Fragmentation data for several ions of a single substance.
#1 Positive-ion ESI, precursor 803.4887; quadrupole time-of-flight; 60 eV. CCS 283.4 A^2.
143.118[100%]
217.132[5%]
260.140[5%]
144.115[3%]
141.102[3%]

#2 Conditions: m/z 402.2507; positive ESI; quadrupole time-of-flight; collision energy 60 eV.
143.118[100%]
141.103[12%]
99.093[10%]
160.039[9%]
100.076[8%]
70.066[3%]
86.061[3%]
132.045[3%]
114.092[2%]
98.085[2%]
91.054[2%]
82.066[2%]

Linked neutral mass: 401.2407 from 803.4887 as [2M+H]+, 401.2434 from 402.2507 as [M+H]+
{"formula": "C21H31N5O3", "fragments": "from the [M+H]+ precursor, 160.039 C9H6NO2+, 143.118 C7H15N2O+, 141.103 C7H13N2O+, 100.076 C5H10NO+, 99.093 C5H11N2+", "smiles": "CN1CCN(C(=O)c2ccc(CNC(=O)N3CCN4CCOCC4C3)cc2)CC1"}
